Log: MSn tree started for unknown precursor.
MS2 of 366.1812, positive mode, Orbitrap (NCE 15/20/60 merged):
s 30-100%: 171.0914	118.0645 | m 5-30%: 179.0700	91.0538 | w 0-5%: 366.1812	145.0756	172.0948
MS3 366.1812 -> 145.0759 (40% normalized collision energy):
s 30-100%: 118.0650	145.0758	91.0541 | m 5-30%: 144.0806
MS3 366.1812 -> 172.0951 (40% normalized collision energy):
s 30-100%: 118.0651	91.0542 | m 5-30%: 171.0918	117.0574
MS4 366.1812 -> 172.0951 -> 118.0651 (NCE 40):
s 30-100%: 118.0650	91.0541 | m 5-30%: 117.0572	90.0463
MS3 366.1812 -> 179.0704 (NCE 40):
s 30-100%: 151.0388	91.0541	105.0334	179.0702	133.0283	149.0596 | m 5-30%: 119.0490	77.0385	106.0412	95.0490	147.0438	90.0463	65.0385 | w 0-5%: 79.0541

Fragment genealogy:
C21H24N3O3+ -(C12H15NO3)-> C9H9N2+
C21H24N3O3+ -(C11H13N3)-> C10H11O3+
Which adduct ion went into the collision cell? [M+H]+
Q: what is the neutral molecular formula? C21H23N3O3
Tentative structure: COC(=O)c1cc(CNC(C)c2ncc(-c3ccccc3)[nH]2)ccc1OC
